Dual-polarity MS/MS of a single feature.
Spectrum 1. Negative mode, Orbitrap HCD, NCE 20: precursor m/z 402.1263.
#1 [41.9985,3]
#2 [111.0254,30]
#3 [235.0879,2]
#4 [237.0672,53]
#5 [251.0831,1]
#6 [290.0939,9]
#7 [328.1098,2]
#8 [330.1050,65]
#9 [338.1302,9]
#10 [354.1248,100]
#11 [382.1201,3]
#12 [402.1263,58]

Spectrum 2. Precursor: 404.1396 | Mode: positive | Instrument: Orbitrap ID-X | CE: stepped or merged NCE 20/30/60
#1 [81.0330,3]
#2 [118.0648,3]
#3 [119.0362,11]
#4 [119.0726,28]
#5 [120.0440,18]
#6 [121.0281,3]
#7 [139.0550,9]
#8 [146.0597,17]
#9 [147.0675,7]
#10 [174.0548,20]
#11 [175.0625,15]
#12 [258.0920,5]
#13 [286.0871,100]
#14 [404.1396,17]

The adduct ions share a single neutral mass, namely 403.1336 from 402.1263 as [M-H]-, 403.1323 from 404.1396 as [M+H]+.
Elemental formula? C23H18FN3O3
What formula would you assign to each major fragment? from the [M+H]+ precursor, 146.0597 C9H8NO+, 139.0550 C8H8FO+, 120.0440 C7H6NO+, 119.0726 C8H9N+, 119.0362 C7H5NO+
Inferred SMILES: C(=O)(Nc1ccc(-c2nc(-c3ccccc3)no2)cc1)C(C)Oc1ccccc1F
Known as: 2-(2-fluorophenoxy)-N-[4-(3-phenyl-1,2,4-oxadiazol-5-yl)phenyl]propanamide
